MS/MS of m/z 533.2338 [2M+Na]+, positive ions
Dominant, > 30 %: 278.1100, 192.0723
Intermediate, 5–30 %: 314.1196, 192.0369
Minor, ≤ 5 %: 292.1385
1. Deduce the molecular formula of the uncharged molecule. C11H17N3O4
2. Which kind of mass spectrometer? Bruker timsTOF Pro 2
3. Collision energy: 40 eV
4. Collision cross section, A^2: 218.6
